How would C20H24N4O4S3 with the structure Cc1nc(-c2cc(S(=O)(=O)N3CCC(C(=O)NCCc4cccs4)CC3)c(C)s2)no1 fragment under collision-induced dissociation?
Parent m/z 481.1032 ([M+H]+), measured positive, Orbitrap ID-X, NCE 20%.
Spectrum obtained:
#m/z (Th),relative abundance
111.0259,56.8
112.0753,4.9
128.0524,23.6
163.0386,2.8
191.0480,5.6
203.1794,5.4
237.1059,4.8
239.1211,3.6
242.9901,4.1
272.0156,14.1
301.0673,45.8
312.0462,3.1
326.0624,98.2
354.0571,100.0
371.0835,7.4
439.0919,7.6
481.1022,56.0
